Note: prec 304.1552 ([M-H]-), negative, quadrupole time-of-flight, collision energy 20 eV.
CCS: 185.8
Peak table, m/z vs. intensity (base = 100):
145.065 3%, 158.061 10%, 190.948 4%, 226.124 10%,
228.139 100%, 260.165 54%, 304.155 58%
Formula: C17H23NO4
Groups: carboxylic acid, amide, methoxy, benzene ring, piperidine
Smiles: CCc1ccccc1C(=O)N1CCCC(COC)(C(=O)O)C1
Name: 1-(2-ethylbenzoyl)-3-(methoxymethyl)piperidine-3-carboxylic acid
